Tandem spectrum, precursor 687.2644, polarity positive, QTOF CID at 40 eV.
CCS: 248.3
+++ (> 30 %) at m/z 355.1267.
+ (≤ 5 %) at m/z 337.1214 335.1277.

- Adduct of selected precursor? [2M+Na]+
- What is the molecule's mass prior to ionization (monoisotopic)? 332.1372
- Give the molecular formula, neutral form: C17H20N2O5
